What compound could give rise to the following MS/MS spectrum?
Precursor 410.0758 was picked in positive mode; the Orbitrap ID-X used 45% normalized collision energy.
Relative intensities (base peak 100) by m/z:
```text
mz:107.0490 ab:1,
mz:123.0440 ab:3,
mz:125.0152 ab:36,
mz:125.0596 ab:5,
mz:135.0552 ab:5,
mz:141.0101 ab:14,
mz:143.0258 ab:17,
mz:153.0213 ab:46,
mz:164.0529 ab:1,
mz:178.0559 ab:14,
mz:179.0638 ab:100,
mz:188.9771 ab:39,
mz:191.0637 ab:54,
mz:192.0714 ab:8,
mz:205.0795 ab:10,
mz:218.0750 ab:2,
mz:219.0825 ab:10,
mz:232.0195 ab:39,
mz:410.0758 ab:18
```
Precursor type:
[M+H]+
Formula:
C18H20ClN3O2S2
Predicted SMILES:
Cc1nn(CCNS(=O)(=O)c2cccc(Cl)c2C)c(C)c1-c1ccsc1
